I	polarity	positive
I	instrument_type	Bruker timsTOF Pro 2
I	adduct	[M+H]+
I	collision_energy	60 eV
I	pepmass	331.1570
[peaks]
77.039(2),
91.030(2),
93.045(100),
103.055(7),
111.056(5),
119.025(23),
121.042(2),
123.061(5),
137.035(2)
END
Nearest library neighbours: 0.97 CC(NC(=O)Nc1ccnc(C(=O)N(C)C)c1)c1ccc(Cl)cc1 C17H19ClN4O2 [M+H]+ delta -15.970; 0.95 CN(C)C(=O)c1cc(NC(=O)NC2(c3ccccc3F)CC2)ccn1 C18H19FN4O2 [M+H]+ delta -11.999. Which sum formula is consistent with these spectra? C17H19FN4O2. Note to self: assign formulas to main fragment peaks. 123.061 C8H8F+, 93.045 C5H5N2+. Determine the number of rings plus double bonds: 10. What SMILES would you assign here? CC(NC(=O)Nc1ccnc(C(=O)N(C)C)c1)c1ccc(F)cc1.
